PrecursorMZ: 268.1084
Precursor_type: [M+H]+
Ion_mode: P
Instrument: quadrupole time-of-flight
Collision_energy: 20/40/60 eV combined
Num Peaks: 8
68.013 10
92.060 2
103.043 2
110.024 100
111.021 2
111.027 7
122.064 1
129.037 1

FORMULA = C15H13N3O2
FRAGMENTS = 110.024 C5H4NO2+; 68.013 C3H2NO+
SMILES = Cc1ocnc1C(=O)N(c1ccc(C#N)cc1)C1CC1
